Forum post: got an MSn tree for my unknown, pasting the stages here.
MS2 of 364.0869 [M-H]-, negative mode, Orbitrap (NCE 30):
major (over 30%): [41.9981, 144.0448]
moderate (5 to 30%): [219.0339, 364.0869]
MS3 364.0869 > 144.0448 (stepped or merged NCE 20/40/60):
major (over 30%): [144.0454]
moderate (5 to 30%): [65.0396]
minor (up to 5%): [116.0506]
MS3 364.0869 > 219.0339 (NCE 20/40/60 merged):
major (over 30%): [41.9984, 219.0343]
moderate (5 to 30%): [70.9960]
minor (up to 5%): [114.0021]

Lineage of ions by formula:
C18H14N5O2S- -(C9H8N4OS)-> C9H6NO-
C18H14N5O2S- -(C9H7NO)-> C9H7N4OS-
Best-fit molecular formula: C18H15N5O2S
Which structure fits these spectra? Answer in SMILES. O=C(Cc1csc(-c2ncccn2)n1)NCc1ccc2c(c1)CC(=O)N2
